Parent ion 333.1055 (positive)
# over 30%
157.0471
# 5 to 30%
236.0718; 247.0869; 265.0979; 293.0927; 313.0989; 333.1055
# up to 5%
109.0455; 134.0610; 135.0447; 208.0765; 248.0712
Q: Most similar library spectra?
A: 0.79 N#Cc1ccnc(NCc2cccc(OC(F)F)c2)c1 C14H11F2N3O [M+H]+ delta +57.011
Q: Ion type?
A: [M+H]+
Q: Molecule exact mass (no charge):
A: 332.0972
Q: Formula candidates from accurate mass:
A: C18H18FO3P (+1.4 ppm), C17H14F2N2O3 (+2.9 ppm), C13H18F5O2P (+5.3 ppm), C9H22Cl2N6OS (+8.8 ppm); 79 CHNOPSFCl formulas within 10 ppm
Q: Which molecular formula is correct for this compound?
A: C17H14F2N2O3
Q: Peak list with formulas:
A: 313.0989 C17H14FN2O3+; 293.0927 C17H13N2O3+; 247.0869 C16H11N2O+; 157.0471 C8H7F2O+
Q: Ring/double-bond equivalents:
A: 11
Q: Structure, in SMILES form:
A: O=C(Cc1noc2ccccc12)NCc1cccc(OC(F)F)c1
Q: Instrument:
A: Bruker timsTOF Pro 2
Q: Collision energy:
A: 20 eV
Q: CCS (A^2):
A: 178.6
